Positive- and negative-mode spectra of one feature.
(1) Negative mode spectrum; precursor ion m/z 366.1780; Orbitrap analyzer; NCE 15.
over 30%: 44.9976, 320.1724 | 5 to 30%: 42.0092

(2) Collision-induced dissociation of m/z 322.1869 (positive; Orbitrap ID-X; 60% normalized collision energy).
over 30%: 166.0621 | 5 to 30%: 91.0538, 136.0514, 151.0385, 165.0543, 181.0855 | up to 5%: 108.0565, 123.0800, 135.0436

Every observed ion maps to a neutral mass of 321.1798 from 366.1780 as [M+HCOO]-; 321.1796 from 322.1869 as [M+H]+.
Determine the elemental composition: C15H23N5O3. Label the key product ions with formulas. from the [M+HCOO]- precursor, 320.1724 C15H22N5O3-. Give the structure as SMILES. CCCCn1nnnc1NCc1ccc(OC)c(OC)c1OC.
